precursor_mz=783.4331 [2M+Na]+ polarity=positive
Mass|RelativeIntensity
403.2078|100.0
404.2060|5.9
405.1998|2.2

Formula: C22H28N4O2
Precursor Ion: C44H56N8NaO4+
Instrument: Bruker timsTOF Pro 2
Collision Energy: 40 eV
Ccs: 281.8
